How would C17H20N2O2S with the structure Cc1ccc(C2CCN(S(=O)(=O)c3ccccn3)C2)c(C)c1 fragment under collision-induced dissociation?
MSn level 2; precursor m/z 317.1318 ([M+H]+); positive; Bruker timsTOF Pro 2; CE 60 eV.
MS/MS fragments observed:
m/z 78.0339 intensité 0.87 = C5H4N+
m/z 91.0544 intensité 0.28 = C7H7+
m/z 105.0701 intensité 0.22 = C8H9+
m/z 115.0545 intensité 0.20 = C9H7+
m/z 116.0619 intensité 0.10 = C9H8+
m/z 117.0697 intensité 0.11 = C9H9+
m/z 119.0859 intensité 0.31 = C9H11+
m/z 128.0623 intensité 0.25 = C10H8+
m/z 129.0701 intensité 1.00 = C10H9+
m/z 131.0843 intensité 0.15 = C10H11+
m/z 143.0858 intensité 0.13 = C11H11+
m/z 144.0936 intensité 0.22 = C11H12+
CCS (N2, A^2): 167.8
